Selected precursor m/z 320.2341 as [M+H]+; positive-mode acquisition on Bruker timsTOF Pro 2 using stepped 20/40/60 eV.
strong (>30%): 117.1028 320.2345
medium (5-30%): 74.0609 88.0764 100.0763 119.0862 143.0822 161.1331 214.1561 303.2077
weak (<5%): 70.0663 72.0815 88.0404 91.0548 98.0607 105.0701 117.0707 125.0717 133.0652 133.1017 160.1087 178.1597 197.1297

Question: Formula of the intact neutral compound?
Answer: C18H29N3O2
Question: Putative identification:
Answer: 2-(aminomethyl)-N-[2-(2,4-dimethylphenyl)-2-methylpropyl]morpholine-4-carboxamide
Question: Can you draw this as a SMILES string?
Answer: Cc1ccc(C(C)(C)CNC(=O)N2CCOC(CN)C2)c(C)c1
